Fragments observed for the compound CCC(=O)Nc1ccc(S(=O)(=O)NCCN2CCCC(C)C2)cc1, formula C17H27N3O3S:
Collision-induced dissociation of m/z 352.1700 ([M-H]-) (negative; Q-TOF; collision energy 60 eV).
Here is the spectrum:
strong (>30%): 147.0693 [C9H9NO-]
medium (5-30%): 92.0516 [C6H6N-] 93.0341 118.0300 [C7H4NO-] 134.0244 197.0023 [C7H5N2O3S-]
Ion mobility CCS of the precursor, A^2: 193.8
